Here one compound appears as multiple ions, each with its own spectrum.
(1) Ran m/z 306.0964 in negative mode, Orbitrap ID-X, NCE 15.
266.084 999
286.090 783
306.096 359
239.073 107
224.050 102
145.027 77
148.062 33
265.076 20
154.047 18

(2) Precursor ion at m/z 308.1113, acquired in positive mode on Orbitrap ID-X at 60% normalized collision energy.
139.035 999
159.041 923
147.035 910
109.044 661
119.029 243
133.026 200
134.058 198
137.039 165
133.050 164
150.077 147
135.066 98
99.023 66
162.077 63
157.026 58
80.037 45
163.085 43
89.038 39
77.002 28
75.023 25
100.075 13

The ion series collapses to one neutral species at 307.1037 from 306.0964 as [M-H]-; 307.1040 from 308.1113 as [M+H]+.
1. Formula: C14H12F3N5
2. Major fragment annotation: from the [M+H]+ precursor, 159.041 C8H6F3+; 139.035 C8H5F2+; 133.026 C6H4F3+; 119.029 C8H4F+; 109.044 C7H6F+
3. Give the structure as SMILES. Cn1ncc2c(NCCc3ccc(F)c(F)c3F)ncnc21
